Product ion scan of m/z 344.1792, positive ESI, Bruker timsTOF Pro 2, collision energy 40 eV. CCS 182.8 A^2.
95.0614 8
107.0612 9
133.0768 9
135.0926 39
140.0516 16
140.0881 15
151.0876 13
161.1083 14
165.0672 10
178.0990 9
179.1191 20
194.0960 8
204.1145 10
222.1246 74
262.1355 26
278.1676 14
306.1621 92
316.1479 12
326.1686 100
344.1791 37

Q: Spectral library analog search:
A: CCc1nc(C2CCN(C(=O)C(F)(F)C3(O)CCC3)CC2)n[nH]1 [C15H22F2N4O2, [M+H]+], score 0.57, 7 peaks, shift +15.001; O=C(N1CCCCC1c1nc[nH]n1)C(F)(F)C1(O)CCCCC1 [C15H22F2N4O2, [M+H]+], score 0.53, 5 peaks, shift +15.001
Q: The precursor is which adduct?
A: [M+H]+
Q: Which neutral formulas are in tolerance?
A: C11H21N9O4 (+0.8 ppm), C16H23F2N3O3 (+3.4 ppm), C13H30ClN3O3S (+6.7 ppm), C16H29N3OS2 (-9.6 ppm); 42 CHNOPSFCl formulas within 10 ppm
Q: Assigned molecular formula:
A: C16H23F2N3O3
Q: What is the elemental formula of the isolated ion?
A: C16H24F2N3O3+
Q: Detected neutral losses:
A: H2O (water) to 326.1686; C2H4 (ethylene) to 316.1479
Q: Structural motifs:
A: amide, alcohol, piperidine, pyrazole
Q: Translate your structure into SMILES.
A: FC(F)(C(=O)N1CCC(c2ccnn2CCO)CC1)C1(O)CCC1
Q: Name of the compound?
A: 2,2-difluoro-2-(1-hydroxycyclobutyl)-1-{4-[1-(2-hydroxyethyl)-1H-pyrazol-5-yl]piperidin-1-yl}ethan-1-one
